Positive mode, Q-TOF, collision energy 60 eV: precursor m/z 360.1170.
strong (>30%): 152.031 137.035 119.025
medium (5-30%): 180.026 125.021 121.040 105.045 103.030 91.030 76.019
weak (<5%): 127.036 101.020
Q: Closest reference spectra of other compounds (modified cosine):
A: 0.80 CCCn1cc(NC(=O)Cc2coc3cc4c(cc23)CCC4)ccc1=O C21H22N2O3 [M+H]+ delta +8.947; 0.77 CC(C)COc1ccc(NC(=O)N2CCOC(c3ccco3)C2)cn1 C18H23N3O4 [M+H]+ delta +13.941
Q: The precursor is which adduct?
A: [M+H]+
Q: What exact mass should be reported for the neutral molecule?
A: 359.1081
Q: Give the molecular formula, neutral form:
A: C18H15F2N3O3
Q: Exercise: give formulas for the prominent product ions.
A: 180.026 C9H4F2NO+; 152.031 C8H4F2N+; 76.019 C5H2N+
Q: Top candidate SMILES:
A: CC(C)Oc1ccc(NC(=O)c2cc(-c3c(F)cccc3F)no2)cn1
